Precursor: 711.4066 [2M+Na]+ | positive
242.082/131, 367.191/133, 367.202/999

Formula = C20H28N2O3
Precursor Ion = C40H56N4NaO6+
Fragments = 242.082 C14H12NO3+
Smiles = c1cccc(C(C)(CNC(=O)NC2CC23CCCCC3)C(=O)OC)c1
Instrument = Bruker timsTOF Pro 2
Collision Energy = 60 eV
Ccs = 279.7
